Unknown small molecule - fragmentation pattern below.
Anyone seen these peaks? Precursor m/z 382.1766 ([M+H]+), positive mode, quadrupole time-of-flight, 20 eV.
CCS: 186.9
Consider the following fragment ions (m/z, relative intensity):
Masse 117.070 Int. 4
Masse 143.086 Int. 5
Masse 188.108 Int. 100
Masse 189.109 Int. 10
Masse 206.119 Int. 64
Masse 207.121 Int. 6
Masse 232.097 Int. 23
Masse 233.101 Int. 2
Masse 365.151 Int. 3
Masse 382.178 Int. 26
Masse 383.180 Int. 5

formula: C21H23N3O4
smiles: NC(=O)c1ccc(CNC(=O)N2CCC(c3ccccc3C(=O)O)CC2)cc1
